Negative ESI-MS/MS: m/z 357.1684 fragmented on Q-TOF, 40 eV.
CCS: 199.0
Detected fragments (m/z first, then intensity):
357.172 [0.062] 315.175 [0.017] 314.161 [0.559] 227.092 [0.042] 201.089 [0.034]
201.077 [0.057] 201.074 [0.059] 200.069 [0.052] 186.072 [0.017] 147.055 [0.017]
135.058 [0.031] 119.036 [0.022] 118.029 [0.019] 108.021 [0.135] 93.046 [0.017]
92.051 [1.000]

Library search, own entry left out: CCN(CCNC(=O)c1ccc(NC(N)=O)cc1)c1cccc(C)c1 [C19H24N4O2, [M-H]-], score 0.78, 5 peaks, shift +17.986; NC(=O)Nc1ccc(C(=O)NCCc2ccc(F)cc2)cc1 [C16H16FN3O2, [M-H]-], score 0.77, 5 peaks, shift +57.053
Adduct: [M-H]-
Formula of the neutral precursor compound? C17H22N6O3
Tentative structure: NC(=O)Nc1ccc(C(=O)Nc2cnn(CCN3CCOCC3)c2)cc1
Name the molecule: 4-(carbamoylamino)-N-{1-[2-(morpholin-4-yl)ethyl]-1H-pyrazol-4-yl}benzamide
